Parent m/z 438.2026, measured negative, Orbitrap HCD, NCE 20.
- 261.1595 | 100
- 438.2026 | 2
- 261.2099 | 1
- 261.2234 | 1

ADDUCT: [M-H]-
CANDIDATE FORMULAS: C24H29N3O5 (-1.9 ppm), C15H31FN7O5P (-2.2 ppm), C14H30ClF4N7O2 (+3.0 ppm); 62 CHNOPSFCl formulas within 5 ppm
FORMULA: C24H29N3O5
SMILES: COc1cccc(CNC(=O)C2(C)CCCN(C(=O)Nc3ccc4c(c3)OCCO4)C2)c1
NAME: N1-(2,3-DIHYDRO-1,4-BENZODIOXIN-6-YL)-N3-[(3-METHOXYPHENYL)METHYL]-3-METHYLPIPERIDINE-1,3-DICARBOXAMIDE
